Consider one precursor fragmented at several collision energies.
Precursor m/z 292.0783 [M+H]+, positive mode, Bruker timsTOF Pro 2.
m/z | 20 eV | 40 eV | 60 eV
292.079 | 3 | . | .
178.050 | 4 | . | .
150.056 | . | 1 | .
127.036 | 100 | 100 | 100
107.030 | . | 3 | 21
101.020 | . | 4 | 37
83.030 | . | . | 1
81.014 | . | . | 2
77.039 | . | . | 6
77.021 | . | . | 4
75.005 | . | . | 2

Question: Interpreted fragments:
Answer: 127.036 C7H5F2+; 107.030 C7H4F+
Question: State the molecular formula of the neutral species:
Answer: C15H11F2NO3
Question: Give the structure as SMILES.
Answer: c1ccc(OCc2ccc(F)c(F)c2)c2c1OCC(=O)N2
